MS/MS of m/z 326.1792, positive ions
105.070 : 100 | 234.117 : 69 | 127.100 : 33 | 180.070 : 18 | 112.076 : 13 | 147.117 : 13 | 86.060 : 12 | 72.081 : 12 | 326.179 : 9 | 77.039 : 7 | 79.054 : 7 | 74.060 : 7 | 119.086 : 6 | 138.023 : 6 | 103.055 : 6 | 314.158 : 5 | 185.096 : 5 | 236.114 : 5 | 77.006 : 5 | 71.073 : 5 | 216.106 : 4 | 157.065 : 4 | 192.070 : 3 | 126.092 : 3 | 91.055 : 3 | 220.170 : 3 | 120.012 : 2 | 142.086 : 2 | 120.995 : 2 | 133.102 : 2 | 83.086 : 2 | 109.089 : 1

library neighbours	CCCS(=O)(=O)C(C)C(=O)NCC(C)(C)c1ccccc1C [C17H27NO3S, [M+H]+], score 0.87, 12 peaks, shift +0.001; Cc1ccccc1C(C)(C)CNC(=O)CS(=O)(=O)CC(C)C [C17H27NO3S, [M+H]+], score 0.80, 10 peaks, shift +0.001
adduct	[M+H]+
neutral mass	325.1712
formula	C17H27NO3S
precursor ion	C17H28NO3S+
diagnostic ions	77.039 = phenyl
groups	amide, sulfone, benzene ring
name	N-[2-methyl-2-(2-methylphenyl)propyl]-2-(propane-2-sulfonyl)propanamide
smiles	Cc1ccccc1C(C)(C)CNC(=O)C(C)S(=O)(=O)C(C)C
instrument	Bruker timsTOF Pro 2
collision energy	20/40/60 eV combined
ccs	173.8
